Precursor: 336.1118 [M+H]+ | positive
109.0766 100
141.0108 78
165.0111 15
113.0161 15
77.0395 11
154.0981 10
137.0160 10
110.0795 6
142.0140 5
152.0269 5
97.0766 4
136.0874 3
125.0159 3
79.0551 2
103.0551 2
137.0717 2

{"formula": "C16H18ClN3O3", "smiles": "Cc1cc(C)n(CC(=O)NC(CC(=O)O)c2ccccc2Cl)n1", "instrument": "Bruker timsTOF Pro 2", "collision_energy": "40 eV", "ccs": "178.1"}
